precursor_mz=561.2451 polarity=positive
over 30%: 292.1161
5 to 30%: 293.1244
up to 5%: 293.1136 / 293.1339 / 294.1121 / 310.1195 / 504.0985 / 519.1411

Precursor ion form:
[2M+Na]+
What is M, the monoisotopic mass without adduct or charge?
269.1277
What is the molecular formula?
C14H15N5O
Instrument:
Bruker timsTOF Pro 2
Which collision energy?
20 eV
CCS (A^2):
216.4
